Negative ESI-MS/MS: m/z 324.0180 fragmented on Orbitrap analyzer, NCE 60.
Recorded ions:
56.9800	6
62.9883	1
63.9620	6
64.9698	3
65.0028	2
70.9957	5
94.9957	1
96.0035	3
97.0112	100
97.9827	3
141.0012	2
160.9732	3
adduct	[M-H]-
fragments	97.0112 C5H5S-; 63.9620 O2S-
formula	C11H13F2NO4S2
smiles	Cc1ccsc1S(=O)(=O)N1CCC(C(=O)O)C(F)(F)C1
